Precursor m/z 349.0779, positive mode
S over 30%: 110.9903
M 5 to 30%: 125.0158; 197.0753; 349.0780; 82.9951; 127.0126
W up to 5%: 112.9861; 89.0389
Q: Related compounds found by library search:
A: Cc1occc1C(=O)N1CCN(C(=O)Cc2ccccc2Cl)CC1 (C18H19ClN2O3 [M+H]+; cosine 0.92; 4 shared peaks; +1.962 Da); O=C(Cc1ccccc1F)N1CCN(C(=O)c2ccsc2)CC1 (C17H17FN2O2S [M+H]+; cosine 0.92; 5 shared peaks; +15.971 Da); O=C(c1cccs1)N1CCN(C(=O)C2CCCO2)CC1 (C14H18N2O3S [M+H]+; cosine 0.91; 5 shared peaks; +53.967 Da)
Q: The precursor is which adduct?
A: [M+H]+
Q: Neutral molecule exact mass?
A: 348.0699
Q: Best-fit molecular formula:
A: C17H17ClN2O2S
Q: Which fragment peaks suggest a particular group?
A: 125.0158 = chlorobenzyl
Q: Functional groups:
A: amide, benzene ring, piperazine, thiophene, aryl chloride
Q: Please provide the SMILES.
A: O=C(Cc1ccc(Cl)cc1)N1CCN(C(=O)c2ccsc2)CC1
Q: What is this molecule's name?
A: 2-(4-chlorophenyl)-1-[4-(thiophene-3-carbonyl)piperazin-1-yl]ethan-1-one
Q: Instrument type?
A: Bruker timsTOF Pro 2
Q: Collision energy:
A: stepped 20/40/60 eV
Q: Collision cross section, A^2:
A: 178.6
